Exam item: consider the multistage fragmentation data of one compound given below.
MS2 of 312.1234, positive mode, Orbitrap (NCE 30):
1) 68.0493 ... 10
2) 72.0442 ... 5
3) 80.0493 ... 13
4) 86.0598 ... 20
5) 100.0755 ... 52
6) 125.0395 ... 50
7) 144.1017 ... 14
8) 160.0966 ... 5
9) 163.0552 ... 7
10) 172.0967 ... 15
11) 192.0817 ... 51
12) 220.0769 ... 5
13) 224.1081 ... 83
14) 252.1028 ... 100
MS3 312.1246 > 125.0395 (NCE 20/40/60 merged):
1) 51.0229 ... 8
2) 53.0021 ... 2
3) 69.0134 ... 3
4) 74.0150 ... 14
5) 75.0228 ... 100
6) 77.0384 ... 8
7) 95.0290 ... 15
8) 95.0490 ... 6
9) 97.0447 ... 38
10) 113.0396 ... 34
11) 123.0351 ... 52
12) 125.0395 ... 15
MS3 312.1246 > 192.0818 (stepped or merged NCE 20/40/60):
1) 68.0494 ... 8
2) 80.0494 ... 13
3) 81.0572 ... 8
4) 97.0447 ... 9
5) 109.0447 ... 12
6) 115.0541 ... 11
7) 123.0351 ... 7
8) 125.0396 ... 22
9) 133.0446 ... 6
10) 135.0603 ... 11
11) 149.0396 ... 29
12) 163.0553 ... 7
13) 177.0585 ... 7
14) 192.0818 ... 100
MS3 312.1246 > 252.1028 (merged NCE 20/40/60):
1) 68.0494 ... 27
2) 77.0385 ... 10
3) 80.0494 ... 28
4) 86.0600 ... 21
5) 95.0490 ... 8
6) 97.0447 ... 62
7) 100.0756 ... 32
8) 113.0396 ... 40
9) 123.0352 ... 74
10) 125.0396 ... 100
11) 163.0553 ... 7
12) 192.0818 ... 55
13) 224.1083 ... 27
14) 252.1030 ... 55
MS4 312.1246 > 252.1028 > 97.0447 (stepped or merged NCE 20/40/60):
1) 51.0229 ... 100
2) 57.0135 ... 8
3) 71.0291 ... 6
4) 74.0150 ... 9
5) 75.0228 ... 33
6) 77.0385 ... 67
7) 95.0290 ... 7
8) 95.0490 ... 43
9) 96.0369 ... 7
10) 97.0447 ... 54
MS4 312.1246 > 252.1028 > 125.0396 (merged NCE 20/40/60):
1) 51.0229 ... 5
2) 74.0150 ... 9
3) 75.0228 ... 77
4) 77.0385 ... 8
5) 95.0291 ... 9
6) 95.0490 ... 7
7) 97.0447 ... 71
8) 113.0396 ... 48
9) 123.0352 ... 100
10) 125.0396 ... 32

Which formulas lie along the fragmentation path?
C15H19FNO5+ -(C8H13NO4)-> C7H6FO+
C15H19FNO5+ -(C4H8O4)-> C11H11FNO+
C15H19FNO5+ -(C2H4O2)-> C13H15FNO3+ -(C7H9NO3)-> C6H6F+
C15H19FNO5+ -(C2H4O2)-> C13H15FNO3+ -(C6H9NO2)-> C7H6FO+
{"adduct": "[M+H]+", "formula": "C15H18FNO5", "smiles": "COC(=O)C1CC(OC)CN1C(=O)COc1ccc(F)cc1", "name": "methyl 1-(2-(4-fluorophenoxy)acetyl)-4-methoxypyrrolidine-2-carboxylate"}
